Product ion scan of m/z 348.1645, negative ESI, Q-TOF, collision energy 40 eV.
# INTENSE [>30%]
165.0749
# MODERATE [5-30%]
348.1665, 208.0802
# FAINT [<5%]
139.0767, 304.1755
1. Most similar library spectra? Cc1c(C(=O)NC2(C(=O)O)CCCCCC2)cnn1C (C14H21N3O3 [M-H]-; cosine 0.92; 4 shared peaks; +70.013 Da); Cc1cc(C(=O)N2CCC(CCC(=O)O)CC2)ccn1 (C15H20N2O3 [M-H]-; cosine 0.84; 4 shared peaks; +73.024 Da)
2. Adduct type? [M-H]-
3. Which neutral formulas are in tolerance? C19H27NO3S (+1.8 ppm), C11H23N7O6 (+2.3 ppm), C16H26ClF2N3O (-4.2 ppm), C15H27NO8 (-5.4 ppm), C16H31NO3S2 (-7.9 ppm); 39 CHNOPSFCl formulas within 10 ppm
4. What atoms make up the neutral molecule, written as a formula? C19H27NO3S
5. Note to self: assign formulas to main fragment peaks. 208.0802 C11H14NOS-, 165.0749 C10H13S-, 139.0767 C8H11O2-
6. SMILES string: O=C(NC1CCCC(C(=O)O)CC1)c1csc(C2CCCCC2)c1
